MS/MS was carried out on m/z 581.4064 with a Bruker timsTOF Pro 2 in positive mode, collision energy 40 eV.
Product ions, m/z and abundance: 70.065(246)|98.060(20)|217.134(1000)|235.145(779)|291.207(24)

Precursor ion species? [2M+H]+
Neutral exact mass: 290.1994
Elemental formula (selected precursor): C34H53N4O4+
Looking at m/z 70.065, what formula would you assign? C4H8N+
Give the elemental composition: C17H26N2O2
Which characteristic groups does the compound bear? urea, benzene ring, pyrrolidine
Which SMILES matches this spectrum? CC(C)(C)OCc1cccc(CNC(=O)N2CCCC2)c1
